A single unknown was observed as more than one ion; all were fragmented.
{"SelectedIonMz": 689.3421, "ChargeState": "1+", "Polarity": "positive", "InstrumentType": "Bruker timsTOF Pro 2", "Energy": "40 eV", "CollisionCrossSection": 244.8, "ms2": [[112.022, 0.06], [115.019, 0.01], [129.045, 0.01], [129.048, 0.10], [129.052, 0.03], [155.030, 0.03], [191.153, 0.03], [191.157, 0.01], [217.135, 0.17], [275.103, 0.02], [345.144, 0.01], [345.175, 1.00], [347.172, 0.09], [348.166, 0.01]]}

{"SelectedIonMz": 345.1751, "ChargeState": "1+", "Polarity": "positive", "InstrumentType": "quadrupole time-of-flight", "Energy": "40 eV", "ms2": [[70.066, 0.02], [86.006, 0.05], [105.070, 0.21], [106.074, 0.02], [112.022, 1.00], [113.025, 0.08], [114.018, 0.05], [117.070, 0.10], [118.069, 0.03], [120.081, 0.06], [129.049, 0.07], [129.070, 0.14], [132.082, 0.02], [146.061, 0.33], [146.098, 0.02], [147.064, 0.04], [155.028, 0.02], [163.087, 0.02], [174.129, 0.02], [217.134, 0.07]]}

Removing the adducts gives 344.1674 from 689.3421 as [2M+H]+, 344.1678 from 345.1751 as [M+H]+.
Formula: C18H24N4OS
Fragments: from the [M+H]+ precursor, 146.061 C9H8NO+, 129.070 C10H9+, 117.070 C9H9+, 112.022 C5H6NS+, 105.070 C8H9+
Smiles: CC(NC(=O)NCc1cccc(CN2CCCC2)c1)c1nccs1
